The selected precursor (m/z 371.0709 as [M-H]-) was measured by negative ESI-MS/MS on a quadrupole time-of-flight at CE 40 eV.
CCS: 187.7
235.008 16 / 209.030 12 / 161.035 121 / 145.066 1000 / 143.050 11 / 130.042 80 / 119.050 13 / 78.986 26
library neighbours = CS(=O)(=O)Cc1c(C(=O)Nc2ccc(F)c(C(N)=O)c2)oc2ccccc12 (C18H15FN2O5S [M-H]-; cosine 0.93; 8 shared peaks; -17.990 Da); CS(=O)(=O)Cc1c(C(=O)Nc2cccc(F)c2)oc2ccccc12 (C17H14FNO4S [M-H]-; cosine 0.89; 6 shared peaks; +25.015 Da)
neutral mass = 372.0780
candidate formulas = C18H16N2O5S (+0.5 ppm), C21H12F4O2 (+2.2 ppm), C13H13F5N2O5 (+10.0 ppm); 166 CHNOPSFCl formulas within 10 ppm
formula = C18H16N2O5S
fragments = 161.035 C8H5N2O2-; 130.042 C9H6O-
smiles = c1ccc(NC(=O)c2oc3ccccc3c2CS(C)(=O)=O)cc1C(N)=O
